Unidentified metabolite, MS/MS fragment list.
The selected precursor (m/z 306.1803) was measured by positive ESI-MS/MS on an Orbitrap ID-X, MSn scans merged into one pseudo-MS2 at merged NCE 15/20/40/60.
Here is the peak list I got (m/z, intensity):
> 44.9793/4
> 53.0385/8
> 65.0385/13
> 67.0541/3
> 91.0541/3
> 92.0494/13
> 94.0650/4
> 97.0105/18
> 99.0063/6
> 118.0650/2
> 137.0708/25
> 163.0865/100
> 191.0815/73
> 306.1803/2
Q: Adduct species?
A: [M+H]+
Q: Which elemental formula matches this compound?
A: C16H23N3O3
Q: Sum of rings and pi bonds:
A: 7
Q: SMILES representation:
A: CC(C(=O)NCC1CCOCC1)n1nc2c(cc1=O)CCC2
